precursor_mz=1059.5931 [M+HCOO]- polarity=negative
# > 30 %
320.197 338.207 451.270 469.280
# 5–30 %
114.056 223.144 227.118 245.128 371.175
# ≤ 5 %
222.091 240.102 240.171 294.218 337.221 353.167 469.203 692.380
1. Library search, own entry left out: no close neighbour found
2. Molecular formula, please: C58H78N8O8
3. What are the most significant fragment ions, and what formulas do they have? 320.197 C17H26N3O3-, 240.171 C12H22N3O2-
4. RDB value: 24
5. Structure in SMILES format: CNC(C)C(=O)NC(C(=O)N1CCCC1C(=O)NC1c2ccccc2CC1OCC#CC#CCOC1Cc2ccccc2C1NC(=O)C1CCCN1C(=O)C(NC(=O)C(C)NC)C1CCCCC1)C1CCCCC1
6. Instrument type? Orbitrap ID-X
7. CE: NCE 20%
